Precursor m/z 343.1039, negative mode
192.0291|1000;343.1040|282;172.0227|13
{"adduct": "[M-H]-", "candidate_formulas": "C17H17FN4OS (+1.4 ppm), C13H26Cl2N2O2S (+5.7 ppm), C19H20O4S (+8.6 ppm); 80 CHNOPSFCl formulas within 10 ppm", "formula": "C17H17FN4OS", "fragments": "192.0291 C10H7FNS-", "smiles": "c1nc(Cc2ccccc2F)sc1C(=O)NCCc1ccnn1C", "instrument": "Bruker timsTOF Pro 2", "collision_energy": "20 eV", "ccs": "188.4"}
